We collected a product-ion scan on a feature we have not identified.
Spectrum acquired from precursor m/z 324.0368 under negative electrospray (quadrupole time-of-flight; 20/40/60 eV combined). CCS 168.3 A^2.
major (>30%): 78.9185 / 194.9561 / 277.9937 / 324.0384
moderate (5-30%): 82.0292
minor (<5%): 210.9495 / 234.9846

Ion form [M-H]-; neutral M computed as 324.0368 + 1.0073 = 325.0441.
The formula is C13H16BrN3O2 (+4.6 ppm, RDBE 7).
Fragment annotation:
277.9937 C11H9BrN3O-, loss of C2H6O
210.9495 C7H4BrN2O-, loss of C6H11NO
194.9561 C7H4BrN2-, loss of C6H11NO2
82.0292 C4H4NO-, loss of C9H11BrN2O
78.9185 Br-, loss of C13H15N3O2; bromide
Pieces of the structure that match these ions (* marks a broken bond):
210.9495 *Nc1ccc(Br)cc1NC(*)=O
194.9561 *CNc1ccc(Br)cc1N*
82.0292 *C1CCC(=O)N1
We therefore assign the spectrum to c1cc(Br)cc(NC(=O)C2CCC(=O)N2)c1NCC, a compound of formula C13H16BrN3O2.
